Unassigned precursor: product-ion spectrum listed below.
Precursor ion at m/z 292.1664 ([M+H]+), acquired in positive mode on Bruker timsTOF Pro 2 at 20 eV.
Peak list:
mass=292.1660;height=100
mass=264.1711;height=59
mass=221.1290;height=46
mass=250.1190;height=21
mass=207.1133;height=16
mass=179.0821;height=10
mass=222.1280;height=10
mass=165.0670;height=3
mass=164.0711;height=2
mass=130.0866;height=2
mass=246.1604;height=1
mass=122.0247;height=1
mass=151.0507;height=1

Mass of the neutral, [M+H]+ basis: 292.1664 - 1.0073 = 291.1591 Da
My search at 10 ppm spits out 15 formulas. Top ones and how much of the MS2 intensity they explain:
C8H21N9OS +0.5 ppm, 34%
C15H21N3O3 +2.9 ppm, 92%
C10H22ClN7O +5.8 ppm, 92%
C9H22N7O2P +6.4 ppm, 39%
C8H18FN9O2 +8.2 ppm, 44%
Parsimony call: C15H21N3O3 (+2.9 ppm, RDBE 7) beats C10H22ClN7O, which covers the fragments equally but needs more heteroatom kinds.
Assign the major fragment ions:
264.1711 C14H22N3O2+, loss of carbon monoxide (CO)
250.1190 C12H16N3O3+, loss of propene (C3H6)
221.1290 C12H17N2O2+, loss of C3H5NO
207.1133 C11H15N2O2+, loss of C4H7NO
179.0821 C9H11N2O2+, loss of C6H11NO
Fragment-to-structure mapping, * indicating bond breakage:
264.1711 *NCCCN(C(=O)c1ccc(OC(C)C)cn1)C(*)C
250.1190 *Oc1ccc(C(=O)N2CCCNC(=O)C2C)nc1
179.0821 *N(*)C(=O)c1ccc(OC(C)C)cn1
Best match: (3S)-3-methyl-4-[5-(propan-2-yloxy)pyridine-2-carbonyl]-1,4-diazepan-2-one (C15H21N3O3), SMILES CC(C)Oc1ccc(C(=O)N2CCCNC(=O)C2C)nc1
